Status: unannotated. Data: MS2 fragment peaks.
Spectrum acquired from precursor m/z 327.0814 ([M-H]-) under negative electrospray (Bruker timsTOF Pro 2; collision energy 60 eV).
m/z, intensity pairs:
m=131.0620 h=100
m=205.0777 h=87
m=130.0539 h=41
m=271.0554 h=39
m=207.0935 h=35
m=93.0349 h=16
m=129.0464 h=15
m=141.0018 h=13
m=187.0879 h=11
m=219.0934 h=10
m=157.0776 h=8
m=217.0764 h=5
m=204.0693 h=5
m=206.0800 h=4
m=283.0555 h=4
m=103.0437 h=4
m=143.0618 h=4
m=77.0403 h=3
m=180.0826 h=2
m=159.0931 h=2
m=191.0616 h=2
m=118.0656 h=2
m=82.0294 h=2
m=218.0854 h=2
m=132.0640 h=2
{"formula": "C17H16N2O3S", "smiles": "c1cccc(S(=O)(=O)Nc2ccc(C)c(-c3nc(C)co3)c2)c1", "name": "N-[4-methyl-3-(4-methyl-1,3-oxazol-2-yl)phenyl]benzenesulfonamide"}
